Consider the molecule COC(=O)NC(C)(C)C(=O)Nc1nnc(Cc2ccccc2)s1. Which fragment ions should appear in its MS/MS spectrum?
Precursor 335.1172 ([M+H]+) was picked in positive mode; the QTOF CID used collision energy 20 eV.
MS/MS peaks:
# large [> 30 %]
192.0598, 250.0652, 335.1178
# medium [5–30 %]
116.0716, 232.0912, 260.0858
# small [≤ 5 %]
303.0920
CCS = 180.2
